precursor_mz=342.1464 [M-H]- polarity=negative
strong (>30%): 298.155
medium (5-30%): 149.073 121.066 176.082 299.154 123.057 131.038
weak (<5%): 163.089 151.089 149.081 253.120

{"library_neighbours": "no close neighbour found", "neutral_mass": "343.1532", "candidate_formulas": "C18H21N3O4 (+1.4 ppm), C12H23F2N3O6 (-5.3 ppm), C11H18FN9O3 (+5.9 ppm), C13H27F2N3OS2 (-7.8 ppm), C16H20F3N3O2 (+8.5 ppm); 52 CHNOPSFCl formulas within 10 ppm", "formula": "C18H21N3O4", "fragments": "298.155 C17H20N3O2-; 149.073 C8H9N2O-; 121.066 C8H9O-", "smiles": "C(C(=O)O)(c1cccc(OC)c1)N1CCc2nc(COC)ncc2C1", "name": "2-[2-(methoxymethyl)-5H,6H,7H,8H-pyrido[4,3-d]pyrimidin-6-yl]-2-(3-methoxyphenyl)acetic acid", "instrument": "Bruker timsTOF Pro 2", "collision_energy": "stepped 20/40/60 eV", "ccs": "201.4"}
